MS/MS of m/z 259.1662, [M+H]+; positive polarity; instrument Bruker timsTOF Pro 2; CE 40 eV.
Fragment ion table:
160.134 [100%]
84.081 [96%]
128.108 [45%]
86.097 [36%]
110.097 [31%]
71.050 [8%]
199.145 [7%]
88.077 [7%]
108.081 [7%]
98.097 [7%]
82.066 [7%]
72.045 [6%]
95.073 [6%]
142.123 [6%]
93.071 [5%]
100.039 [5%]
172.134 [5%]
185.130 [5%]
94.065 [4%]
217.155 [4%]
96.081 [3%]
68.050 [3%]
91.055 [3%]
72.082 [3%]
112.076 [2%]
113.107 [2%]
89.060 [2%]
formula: C12H22N2O4
smiles: COCC1CN(C(=O)CNC(C)=O)CC(C)(C)O1
